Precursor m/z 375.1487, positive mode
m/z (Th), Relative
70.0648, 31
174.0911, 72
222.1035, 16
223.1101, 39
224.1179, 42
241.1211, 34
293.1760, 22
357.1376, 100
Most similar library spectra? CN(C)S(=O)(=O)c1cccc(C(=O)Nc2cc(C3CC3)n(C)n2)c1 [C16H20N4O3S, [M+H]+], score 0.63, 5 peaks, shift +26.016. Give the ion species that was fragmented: [M+H]+. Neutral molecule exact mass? 374.1413. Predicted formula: C18H22N4O3S. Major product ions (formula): 357.1376 C18H21N4O2S+; 224.1179 C14H14N3+; 70.0648 C4H8N+. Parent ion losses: H2O (water) to 357.1376. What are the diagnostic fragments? 70.0648 = pyrrolinium (proline/pyrrolidine immonium). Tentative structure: Cc1c(NC(=O)c2ccc(S(=O)(=O)N3CCCC3)cc2)n[nH]c1C1CC1. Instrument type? Orbitrap ID-X. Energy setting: 45% (normalized).
